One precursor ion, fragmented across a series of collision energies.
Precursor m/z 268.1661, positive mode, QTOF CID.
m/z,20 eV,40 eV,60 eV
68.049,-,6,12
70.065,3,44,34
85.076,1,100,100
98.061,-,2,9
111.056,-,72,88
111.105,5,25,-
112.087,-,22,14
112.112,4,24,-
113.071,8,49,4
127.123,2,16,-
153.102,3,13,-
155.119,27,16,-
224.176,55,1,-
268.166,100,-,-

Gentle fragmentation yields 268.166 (C13H22N3O3+) as the main ion, while stronger fragmentation makes 85.076 (C4H9N2+) the main ion.
Adduct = [M+H]+
Fragments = 224.176 C12H22N3O+, 155.119 C8H15N2O+, 153.102 C8H13N2O+, 127.123 C7H15N2+, 113.071 C5H9N2O+, 112.112 C7H14N+, 111.105 C7H13N+, 111.056 C5H7N2O+
Formula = C13H21N3O3
Smiles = CCCc1nn(C2CCCN(C(C)C)C2=O)c(=O)o1
Name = 3-(2-oxo-5-propyl-2,3-dihydro-1,3,4-oxadiazol-3-yl)-1-(propan-2-yl)piperidin-2-one
